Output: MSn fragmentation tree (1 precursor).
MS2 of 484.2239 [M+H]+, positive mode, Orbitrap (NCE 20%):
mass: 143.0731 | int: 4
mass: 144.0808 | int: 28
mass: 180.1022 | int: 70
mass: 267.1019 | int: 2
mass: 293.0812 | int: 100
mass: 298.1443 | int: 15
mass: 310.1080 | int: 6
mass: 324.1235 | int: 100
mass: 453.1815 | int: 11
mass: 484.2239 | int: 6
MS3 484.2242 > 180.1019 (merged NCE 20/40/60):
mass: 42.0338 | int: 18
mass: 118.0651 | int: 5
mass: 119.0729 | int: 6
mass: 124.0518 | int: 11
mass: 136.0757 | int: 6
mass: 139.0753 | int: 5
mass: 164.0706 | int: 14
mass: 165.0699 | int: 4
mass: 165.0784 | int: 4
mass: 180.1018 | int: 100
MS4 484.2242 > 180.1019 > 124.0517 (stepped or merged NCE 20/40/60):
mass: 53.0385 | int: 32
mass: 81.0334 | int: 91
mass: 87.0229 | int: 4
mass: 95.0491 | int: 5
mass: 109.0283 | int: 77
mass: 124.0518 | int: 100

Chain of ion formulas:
C29H30N3O4+ -(C19H16N2O2)-> C10H14NO2+ -(C3H6N)-> C7H8O2+
Formula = C29H29N3O4
Smiles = COc1ccc(C2C(C(=O)NCCc3c[nH]c4ccccc34)c3ccccc3C(=O)N2C)cc1OC
